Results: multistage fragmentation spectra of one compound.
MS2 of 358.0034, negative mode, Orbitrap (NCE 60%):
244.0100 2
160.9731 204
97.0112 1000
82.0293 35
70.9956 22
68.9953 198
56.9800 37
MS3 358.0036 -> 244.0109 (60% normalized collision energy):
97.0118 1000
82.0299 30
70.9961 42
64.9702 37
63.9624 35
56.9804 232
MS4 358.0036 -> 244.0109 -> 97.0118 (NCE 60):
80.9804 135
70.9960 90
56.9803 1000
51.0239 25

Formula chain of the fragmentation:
C11H11F3NO5S2- -(C2HF3O2)-> C9H10NO3S2- -(C4H5NO3S)-> C5H5S-
ADDUCT	[M-H]-
FORMULA	C11H12F3NO5S2
SMILES	Cc1csc(C(=O)O)c1S(=O)(=O)N1CCC(O)(C(F)(F)F)C1
